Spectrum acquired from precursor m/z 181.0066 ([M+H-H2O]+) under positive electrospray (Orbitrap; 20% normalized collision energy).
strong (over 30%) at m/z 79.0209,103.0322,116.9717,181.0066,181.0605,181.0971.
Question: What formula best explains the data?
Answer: C7H6N2O3S
